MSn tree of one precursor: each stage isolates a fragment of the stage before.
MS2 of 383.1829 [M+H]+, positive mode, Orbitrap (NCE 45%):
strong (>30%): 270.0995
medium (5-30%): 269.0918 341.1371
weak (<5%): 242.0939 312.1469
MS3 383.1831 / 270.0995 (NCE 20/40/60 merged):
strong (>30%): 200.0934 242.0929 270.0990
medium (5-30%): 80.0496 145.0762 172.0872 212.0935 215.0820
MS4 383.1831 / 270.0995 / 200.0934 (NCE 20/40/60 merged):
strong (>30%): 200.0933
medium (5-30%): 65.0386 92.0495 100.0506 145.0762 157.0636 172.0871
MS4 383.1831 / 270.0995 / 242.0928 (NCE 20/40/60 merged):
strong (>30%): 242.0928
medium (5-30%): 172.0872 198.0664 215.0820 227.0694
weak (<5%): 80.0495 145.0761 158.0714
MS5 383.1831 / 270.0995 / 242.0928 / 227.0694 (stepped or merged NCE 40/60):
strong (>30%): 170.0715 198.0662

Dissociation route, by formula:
C19H23N6O3+, minus C6H11NO gives C13H12N5O2+, minus C3H2O2 gives C10H10N5+
C19H23N6O3+, minus C6H11NO gives C13H12N5O2+, minus N2 gives C13H12N3O2+, minus CH3 gives C12H9N3O2+
formula	C19H22N6O3
class	Phenol ethers
smiles	CC(Oc1ccc2c(c1)OCCn1cc(-c3ncnn3C(C)C)nc1-2)C(N)=O
